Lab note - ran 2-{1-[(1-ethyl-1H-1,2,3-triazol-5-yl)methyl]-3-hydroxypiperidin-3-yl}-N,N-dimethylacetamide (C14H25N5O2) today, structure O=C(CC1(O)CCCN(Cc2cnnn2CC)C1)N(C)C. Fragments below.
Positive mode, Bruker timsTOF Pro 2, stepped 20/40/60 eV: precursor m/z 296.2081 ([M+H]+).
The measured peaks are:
199.1447 100
181.1345 69
268.2024 47
296.2089 43
136.0767 37
112.0768 33
250.1918 33
96.0818 27
205.1352 16
108.0816 13
278.1981 12
163.1238 12
169.1345 12
160.0766 12
152.1086 11
223.1449 9
138.0932 9
150.0932 9
177.1391 7
122.0970 7
